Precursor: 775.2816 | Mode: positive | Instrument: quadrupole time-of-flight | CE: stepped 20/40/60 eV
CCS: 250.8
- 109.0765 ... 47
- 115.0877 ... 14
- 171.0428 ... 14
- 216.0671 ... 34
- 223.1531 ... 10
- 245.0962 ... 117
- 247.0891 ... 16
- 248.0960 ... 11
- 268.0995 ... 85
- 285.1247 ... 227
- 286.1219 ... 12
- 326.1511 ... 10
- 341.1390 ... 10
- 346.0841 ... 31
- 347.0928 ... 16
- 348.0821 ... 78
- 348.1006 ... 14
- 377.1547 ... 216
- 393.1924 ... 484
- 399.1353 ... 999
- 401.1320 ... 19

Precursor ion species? [2M+Na]+. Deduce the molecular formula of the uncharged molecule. C19H24N2O4S. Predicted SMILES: Cc1c(CNC(=O)N2CCCC3(CCS(=O)(=O)C3)C2)oc2ccccc12.
